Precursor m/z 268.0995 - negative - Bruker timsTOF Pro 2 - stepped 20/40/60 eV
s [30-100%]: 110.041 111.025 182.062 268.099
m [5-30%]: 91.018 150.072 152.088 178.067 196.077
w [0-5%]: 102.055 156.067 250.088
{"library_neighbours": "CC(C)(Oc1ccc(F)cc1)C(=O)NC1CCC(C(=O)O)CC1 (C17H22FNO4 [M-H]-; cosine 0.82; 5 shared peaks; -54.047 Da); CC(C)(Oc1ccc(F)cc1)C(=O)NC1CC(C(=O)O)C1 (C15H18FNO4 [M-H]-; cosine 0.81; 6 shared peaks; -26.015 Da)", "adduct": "[M-H]-", "formula": "C13H16FNO4", "precursor_ion": "C13H15FNO4-", "fragments": "196.077 C10H11FNO2-, 182.062 C9H9FNO2-, 152.088 C9H11FN-, 150.072 C9H9FN-, 111.025 C6H4FO-", "name": "4-[2-(4-fluorophenoxy)propanamido]butanoic acid", "smiles": "CC(Oc1ccc(F)cc1)C(=O)NCCCC(=O)O"}
